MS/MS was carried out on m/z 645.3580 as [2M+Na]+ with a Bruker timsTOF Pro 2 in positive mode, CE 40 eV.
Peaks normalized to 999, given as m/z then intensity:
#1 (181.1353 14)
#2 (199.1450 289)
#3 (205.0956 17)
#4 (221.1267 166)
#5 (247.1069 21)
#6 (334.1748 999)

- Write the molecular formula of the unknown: C15H25N3O4
- Which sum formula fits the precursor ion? C30H50N6NaO8+
- Peak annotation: 334.1748 C15H25N3NaO4+; 221.1267 C10H18N2NaO2+
- Common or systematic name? 2-(3-hydroxy-1-{[5-(methoxymethyl)-1,2-oxazol-3-yl]methyl}piperidin-3-yl)-N,N-dimethylacetamide
- Identify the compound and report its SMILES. COCc1cc(CN2CCCC(O)(CC(=O)N(C)C)C2)no1
